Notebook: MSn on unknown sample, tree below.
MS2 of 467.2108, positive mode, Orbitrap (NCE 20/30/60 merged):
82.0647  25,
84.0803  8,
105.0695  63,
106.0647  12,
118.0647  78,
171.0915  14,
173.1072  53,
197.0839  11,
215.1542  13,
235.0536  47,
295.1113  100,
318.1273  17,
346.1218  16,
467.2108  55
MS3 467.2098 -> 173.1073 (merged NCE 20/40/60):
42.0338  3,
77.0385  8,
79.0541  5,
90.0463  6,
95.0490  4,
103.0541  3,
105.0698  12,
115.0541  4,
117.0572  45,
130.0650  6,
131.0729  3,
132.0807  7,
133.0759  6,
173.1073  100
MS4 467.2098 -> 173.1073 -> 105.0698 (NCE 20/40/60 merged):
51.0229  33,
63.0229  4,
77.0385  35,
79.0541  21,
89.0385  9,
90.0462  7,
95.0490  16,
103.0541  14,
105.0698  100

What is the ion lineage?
C25H31N4O3S+ -(C14H18N2O3S)-> C11H13N2+ -(C3H4N2)-> C8H9+
ADDUCT	[M+H]+
FORMULA	C25H30N4O3S
SMILES	Cc1nn(-c2ccccc2)c(C)c1S(=O)(=O)N1CCC(C(=O)NCCc2ccccc2)CC1
